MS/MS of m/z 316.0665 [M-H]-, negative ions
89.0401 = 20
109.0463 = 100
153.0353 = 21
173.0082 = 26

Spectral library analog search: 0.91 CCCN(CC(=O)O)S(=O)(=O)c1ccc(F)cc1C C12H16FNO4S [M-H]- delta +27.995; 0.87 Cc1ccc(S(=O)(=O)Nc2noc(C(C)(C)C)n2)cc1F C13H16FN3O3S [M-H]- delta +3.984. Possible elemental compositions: C11H10F3N5O3 (+0.6 ppm), C9H12F5N5S (+1.3 ppm), C13H16FNO5S (+1.4 ppm), C12H19Cl2F2NO2 (-7.3 ppm), C10H20FNO5S2 (-9.2 ppm); 57 CHNOPSFCl formulas within 10 ppm. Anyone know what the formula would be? C13H16FNO5S. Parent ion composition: C13H15FNO5S-. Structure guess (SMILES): CCC1(O)CN(S(=O)(=O)c2cc(C(=O)O)cc(F)c2C)C1. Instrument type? Bruker timsTOF Pro 2. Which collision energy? 40 eV. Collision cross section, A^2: 164.7.
